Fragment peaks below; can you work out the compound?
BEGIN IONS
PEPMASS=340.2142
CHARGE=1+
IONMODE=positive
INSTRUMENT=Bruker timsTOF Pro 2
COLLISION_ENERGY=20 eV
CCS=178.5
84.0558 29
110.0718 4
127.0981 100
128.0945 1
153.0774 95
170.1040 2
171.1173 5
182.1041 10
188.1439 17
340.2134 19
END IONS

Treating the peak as [M+H]+ leaves a neutral of 340.2142 - 1.0073 = 339.2069 Da.
Entry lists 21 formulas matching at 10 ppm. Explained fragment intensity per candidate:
C16H26FN5O2 -0.4 ppm, 100%
C19H25N5O +3.0 ppm, 100%
C16H29N5OS -7.0 ppm, 100%
C12H30N5O4P +10.0 ppm, 58%
Parsimony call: C19H25N5O (+3.0 ppm, RDBE 10) beats C16H26FN5O2, which covers the fragments equally but needs more heteroatom kinds.
Assigned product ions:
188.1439 C13H18N+, loss of C6H8N4O
182.1041 C7H12N5O+, loss of C12H14
171.1173 C13H15+, loss of C6H11N5O
153.0774 C6H9N4O+, loss of C13H17N
127.0981 C5H11N4+, loss of C14H15NO
110.0718 C5H8N3+, loss of C14H18N2O
84.0558 C3H6N3+, loss of C16H20N2O
Matched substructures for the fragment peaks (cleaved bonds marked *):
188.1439 *N1CC2CCCCC21c1ccccc1
182.1041 *CN(*)C(=O)NC(C)c1nncn1C
171.1173 *CC1CCCCC1(*)c1ccccc1
153.0774 *C(=O)NC(C)c1nncn1C
The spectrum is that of N-[1-(4-methyl-4H-1,2,4-triazol-3-yl)ethyl]-6-phenyl-7-azabicyclo[4.2.0]octane-7-carboxamide, C19H25N5O, SMILES c1cccc(C23CCCCC2CN3C(=O)NC(C)c2nncn2C)c1.
Spatial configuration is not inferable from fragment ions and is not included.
